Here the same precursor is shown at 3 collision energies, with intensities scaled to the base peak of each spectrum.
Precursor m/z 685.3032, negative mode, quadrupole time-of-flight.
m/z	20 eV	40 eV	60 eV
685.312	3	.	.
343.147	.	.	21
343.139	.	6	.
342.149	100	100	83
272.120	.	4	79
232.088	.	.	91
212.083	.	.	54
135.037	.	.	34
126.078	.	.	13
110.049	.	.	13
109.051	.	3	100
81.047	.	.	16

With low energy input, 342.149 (C16H17FN7O-) is the prominent product ion; with high energy input, 109.051 (C4H5N4-) is.
Which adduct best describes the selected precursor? [2M-H]-
Which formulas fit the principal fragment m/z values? 342.149 C16H17FN7O-, 272.120 C15H15FN3O-, 212.083 C12H10N3O-, 135.037 C7H4FN2-, 126.078 C4H8N5-, 109.051 C4H5N4-
What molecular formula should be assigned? C16H18FN7O
Enter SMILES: CC(C)(NC(=O)C1CCN(c2ccc(C#N)cc2F)C1)c1nnn[nH]1
